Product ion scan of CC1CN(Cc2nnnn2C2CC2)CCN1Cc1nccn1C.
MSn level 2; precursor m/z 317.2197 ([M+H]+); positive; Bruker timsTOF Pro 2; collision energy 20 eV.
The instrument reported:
317.2199 882
235.1671 262
207.1611 999
177.1141 52
150.1032 26
125.1079 72
113.1081 953
112.1001 197
111.0921 55
98.0848 27
97.0765 32
95.0609 380
